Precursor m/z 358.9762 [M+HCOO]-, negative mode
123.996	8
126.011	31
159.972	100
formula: C13H9Cl3N2O
fragments: 159.972 C6H4Cl2N-; 126.011 C6H5ClN-; 123.996 C6H3ClN-
rdbe: 9
class: Benzenoids > Benzene and substituted derivatives > Halobenzenes
smiles: O=C(Nc1ccc(Cl)cc1)Nc1ccc(Cl)c(Cl)c1
name: Triclocarban
instrument: Orbitrap ID-X
collision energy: 60% (normalized)
